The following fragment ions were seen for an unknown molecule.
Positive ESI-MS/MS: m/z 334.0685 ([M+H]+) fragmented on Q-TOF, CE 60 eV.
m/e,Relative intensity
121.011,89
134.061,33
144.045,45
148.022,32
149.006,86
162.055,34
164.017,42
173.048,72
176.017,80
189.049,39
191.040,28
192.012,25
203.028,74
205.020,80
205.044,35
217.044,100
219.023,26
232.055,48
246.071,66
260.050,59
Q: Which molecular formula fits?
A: C15H15N3O2S2
Q: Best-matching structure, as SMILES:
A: O=C1COc2ccc(-c3csc(N4CCSCC4)n3)cc2N1
Q: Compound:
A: 6-[2-(thiomorpholin-4-yl)-1,3-thiazol-4-yl]-3,4-dihydro-2H-1,4-benzoxazin-3-one
